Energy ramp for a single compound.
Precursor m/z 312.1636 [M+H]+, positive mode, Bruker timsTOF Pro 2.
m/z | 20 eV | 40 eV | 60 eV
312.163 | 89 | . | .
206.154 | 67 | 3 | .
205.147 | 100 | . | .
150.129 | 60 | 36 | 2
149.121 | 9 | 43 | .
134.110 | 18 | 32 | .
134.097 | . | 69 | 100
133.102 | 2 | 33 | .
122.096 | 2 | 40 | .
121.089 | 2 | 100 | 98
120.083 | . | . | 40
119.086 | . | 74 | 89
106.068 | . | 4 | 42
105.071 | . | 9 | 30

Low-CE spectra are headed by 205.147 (C13H19NO+); high-CE spectra are headed by 134.097 (C9H12N+).
For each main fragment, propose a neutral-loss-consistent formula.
206.154 C13H20NO+, 205.147 C13H19NO+, 150.129 C10H16N+, 149.121 C10H15N+, 134.097 C9H12N+, 133.102 C10H13+, 121.089 C8H11N+, 119.086 C9H11+
Formula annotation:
C16H25NO3S
Compound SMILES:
CCN(C(=O)C(C)S(=O)(=O)C(C)C)c1cc(C)cc(C)c1
